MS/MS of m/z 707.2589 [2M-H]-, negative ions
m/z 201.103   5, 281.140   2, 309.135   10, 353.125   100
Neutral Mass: 354.1328
Formula: C18H18N4O4
Fragments: 353.125 C18H17N4O4-; 309.135 C17H17N4O2-; 201.103 C12H13N2O-
Smiles: O=C(Nc1cccc(C(=O)N2CCCCC2C(=O)O)c1)c1cnccn1
Instrument: Bruker timsTOF Pro 2
Collision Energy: 40 eV
Ccs: 249.0
